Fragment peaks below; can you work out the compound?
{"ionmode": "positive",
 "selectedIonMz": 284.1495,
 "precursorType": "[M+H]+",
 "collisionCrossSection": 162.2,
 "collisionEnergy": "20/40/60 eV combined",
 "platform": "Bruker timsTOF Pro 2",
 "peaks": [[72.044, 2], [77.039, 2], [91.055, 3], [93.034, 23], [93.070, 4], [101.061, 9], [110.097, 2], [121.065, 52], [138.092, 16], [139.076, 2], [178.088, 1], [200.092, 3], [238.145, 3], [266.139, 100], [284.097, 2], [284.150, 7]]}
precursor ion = C14H22NO5+
formula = C14H21NO5
groups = carboxylic acid; amide
smiles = CC1OCCOC1C(=O)NC1C2CCC(C2)C1C(=O)O
